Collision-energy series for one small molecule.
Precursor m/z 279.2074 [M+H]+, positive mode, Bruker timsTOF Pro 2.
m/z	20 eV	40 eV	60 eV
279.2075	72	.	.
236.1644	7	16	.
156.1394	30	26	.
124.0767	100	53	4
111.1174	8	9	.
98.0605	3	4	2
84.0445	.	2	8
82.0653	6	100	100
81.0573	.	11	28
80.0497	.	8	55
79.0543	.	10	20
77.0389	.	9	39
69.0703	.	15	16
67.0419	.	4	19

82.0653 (C5H8N+) becomes the base peak at high energy, while 124.0767 (C7H10NO+) holds that role at low energy.
FORMULA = C16H26N2O2
SMILES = CCC1CCC(C(=O)NC(C)c2c(C)noc2C)CC1
